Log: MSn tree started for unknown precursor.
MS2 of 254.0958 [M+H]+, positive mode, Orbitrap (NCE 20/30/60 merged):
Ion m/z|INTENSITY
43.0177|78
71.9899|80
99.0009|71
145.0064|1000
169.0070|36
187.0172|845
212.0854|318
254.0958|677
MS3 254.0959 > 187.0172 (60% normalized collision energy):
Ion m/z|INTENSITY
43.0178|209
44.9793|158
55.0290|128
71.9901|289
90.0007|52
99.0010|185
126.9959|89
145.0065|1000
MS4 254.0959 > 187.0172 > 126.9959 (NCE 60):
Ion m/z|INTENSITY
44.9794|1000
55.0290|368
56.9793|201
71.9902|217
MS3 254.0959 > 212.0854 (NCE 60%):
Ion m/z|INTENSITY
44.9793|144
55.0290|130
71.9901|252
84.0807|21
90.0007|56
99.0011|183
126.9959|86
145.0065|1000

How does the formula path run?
C11H16N3O2S+ -(C2H2O)-> C9H14N3OS+
Predicted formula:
C11H15N3O2S
Proposed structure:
CC(=O)Nc1nc(C(=O)N2CCCCC2)cs1
